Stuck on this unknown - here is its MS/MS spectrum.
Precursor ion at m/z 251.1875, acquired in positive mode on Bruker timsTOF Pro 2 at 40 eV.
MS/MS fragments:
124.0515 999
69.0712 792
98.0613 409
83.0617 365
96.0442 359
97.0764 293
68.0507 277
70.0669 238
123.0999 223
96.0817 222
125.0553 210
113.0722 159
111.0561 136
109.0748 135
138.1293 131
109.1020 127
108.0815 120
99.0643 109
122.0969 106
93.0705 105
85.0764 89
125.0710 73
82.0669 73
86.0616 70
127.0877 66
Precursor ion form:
[M+H]+
Elemental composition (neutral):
C13H22N4O
Give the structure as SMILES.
Cc1c(C(=O)NCC2CCCC2(C)C)nnn1C
